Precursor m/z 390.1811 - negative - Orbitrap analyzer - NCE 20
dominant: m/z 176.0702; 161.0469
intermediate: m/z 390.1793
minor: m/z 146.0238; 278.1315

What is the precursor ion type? [M-H]-. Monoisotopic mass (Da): 391.1896. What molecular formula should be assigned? C23H25N3O3. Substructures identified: amide, methoxy, benzene ring. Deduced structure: c1(OC)cc(C2C(CC)=Nc3ccccc3N=C2NC(=O)C2CC2)ccc1OC.
